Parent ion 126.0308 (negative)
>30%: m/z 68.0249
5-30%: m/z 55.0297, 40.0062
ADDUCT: [M-H]-
NEUTRAL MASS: 127.0382
FORMULA: C4H5N3O2
FRAGMENTS: 68.0249 C2H2N3-
SMILES: O=C(O)Cn1cnnc1
INSTRUMENT: Orbitrap ID-X
COLLISION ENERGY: NCE 60
